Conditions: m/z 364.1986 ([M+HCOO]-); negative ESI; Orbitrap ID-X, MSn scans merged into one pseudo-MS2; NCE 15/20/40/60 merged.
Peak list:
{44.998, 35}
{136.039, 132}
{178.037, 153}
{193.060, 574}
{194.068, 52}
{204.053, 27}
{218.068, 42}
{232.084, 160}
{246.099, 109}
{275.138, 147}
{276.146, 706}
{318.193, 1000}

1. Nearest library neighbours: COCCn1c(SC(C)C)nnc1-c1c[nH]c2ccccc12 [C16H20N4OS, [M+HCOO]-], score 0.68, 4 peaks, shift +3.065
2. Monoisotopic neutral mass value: 319.2008
3. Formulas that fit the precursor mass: C11H26ClN9 (+1.3 ppm), C16H25N5O2 (-1.3 ppm), C15H29NO6 (+2.8 ppm), C13H26FN5O3 (-4.9 ppm); 6 CHNOPSFCl formulas within 5 ppm
4. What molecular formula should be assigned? C16H25N5O2
5. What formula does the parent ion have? C17H26N5O4-
6. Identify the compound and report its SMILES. C1(Nc2nc3c(c(=O)n(C)c(=O)n3C)n2C(C)C)CCCCC1
